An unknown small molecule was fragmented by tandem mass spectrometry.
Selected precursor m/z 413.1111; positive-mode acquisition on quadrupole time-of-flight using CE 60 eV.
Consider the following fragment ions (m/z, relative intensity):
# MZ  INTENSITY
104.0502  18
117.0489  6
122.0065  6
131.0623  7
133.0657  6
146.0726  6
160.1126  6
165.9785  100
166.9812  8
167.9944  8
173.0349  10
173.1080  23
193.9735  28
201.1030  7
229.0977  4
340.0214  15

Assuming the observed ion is [M+H]+, M is 413.1111 - 1.0073 = 412.1038 Da.
formula_candidates=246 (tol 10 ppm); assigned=C20H20N4O2S2; error=+2.6 ppm; rdbe=13
Peak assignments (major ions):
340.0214 C16H10N3O2S2+, loss of C4H11N
193.9735 C8H4NOS2+, loss of C12H17N3O
173.1080 C11H13N2+, loss of C9H8N2O2S2
173.0349 C9H5N2O2+, loss of C11H16N2S2
167.9944 C7H6NS2+, loss of C13H15N3O2
165.9785 C7H4NS2+, loss of C13H17N3O2
104.0502 C7H6N+, loss of C13H15N3O2S2
Correct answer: NC(=O)c1ccc(NC(=O)c2cnc(-c3ccsc3)s2)cc1N1CCCCC1 with formula C20H20N4O2S2
